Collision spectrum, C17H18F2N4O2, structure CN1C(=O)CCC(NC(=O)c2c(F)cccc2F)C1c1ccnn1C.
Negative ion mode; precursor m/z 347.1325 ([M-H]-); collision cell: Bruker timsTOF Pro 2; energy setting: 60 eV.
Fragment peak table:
data = [(93.015, 100, "C6H2F-"), (113.021, 19, "C6H3F2-"), (73.009, 16, "C6H-")]
Collision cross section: 179.1
